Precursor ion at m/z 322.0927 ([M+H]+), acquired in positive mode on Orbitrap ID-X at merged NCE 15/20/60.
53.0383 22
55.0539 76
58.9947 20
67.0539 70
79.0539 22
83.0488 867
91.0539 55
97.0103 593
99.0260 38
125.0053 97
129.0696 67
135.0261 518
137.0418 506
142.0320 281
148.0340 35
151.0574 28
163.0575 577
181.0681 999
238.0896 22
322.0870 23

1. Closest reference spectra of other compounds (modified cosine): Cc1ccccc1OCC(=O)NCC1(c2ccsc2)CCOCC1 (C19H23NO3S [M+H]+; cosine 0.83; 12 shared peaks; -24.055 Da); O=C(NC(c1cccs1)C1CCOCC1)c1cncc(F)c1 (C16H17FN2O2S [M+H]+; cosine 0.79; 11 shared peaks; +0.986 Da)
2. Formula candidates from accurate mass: C16H19NO2S2 (-0.9 ppm), C11H11F4N5O2 (+1.7 ppm), C15H15NO7 (+1.8 ppm), C10H22Cl2FN3OS (+3.0 ppm); 31 CHNOPSFCl formulas within 5 ppm
3. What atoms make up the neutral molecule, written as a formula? C16H19NO2S2
4. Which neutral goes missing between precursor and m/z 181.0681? C6H7NOS
5. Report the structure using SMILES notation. Cc1csc(C(=O)NC(c2cccs2)C2CCOCC2)c1
6. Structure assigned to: 4-methyl-N-[(oxan-4-yl)(thiophen-2-yl)methyl]thiophene-2-carboxamide
